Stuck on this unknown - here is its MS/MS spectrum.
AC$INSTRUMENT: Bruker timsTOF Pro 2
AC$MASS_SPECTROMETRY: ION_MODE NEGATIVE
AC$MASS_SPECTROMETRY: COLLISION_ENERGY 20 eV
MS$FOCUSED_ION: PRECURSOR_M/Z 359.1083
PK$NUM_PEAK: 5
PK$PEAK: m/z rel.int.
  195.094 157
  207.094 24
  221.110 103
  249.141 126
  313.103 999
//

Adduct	[M+HCOO]-
Neutral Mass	314.1100
Fragments	313.103 C14H18FN2O3S-; 249.141 C14H18FN2O-; 221.110 C12H14FN2O-; 195.094 C10H12FN2O-
Formula	C14H19FN2O3S
Rdbe	6
Smiles	Cc1ccc(CNC(=O)CN2CCS(=O)(=O)CC2)cc1F
Name	2-(1,1-dioxo-1lambda6-thiomorpholin-4-yl)-N-[(3-fluoro-4-methylphenyl)methyl]acetamide
